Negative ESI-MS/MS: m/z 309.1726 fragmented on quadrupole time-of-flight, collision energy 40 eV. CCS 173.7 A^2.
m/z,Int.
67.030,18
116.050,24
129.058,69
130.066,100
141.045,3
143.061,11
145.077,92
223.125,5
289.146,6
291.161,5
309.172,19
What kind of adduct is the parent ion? [M-H]-. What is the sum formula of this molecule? C18H22N4O. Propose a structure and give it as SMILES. OC1CC(Cn2cccn2)CC1NCc1cccc2cc[nH]c12. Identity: rac-(1R,2R)-2-{[(1H-indol-7-yl)methyl]amino}-4-[(1H-pyrazol-1-yl)methyl]cyclopentan-1-ol.
